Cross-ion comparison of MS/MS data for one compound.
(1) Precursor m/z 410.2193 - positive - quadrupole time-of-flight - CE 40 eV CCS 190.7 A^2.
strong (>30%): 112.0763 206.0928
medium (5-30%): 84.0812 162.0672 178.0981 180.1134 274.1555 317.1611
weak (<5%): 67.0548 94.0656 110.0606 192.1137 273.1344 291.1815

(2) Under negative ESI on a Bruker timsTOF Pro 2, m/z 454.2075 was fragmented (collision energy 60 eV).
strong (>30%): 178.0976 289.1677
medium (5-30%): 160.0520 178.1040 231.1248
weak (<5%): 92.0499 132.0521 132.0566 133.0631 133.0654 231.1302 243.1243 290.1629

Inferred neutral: 409.2120 from 410.2193 as [M+H]+; 409.2093 from 454.2075 as [M+HCOO]-
Formula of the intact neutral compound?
C22H27N5O3
Determine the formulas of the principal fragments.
from the [M+HCOO]- precursor, 289.1677 C15H21N4O2-, 231.1248 C12H15N4O-, 178.0976 C9H12N3O-, 160.0520 C8H6N3O-, 132.0566 C7H6N3-
Structure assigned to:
N4-[6-(morpholin-4-yl)pyridin-3-yl]-N1-phenylpiperidine-1,4-dicarboxamide
In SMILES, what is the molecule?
O=C(Nc1ccc(N2CCOCC2)nc1)C1CCN(C(=O)Nc2ccccc2)CC1
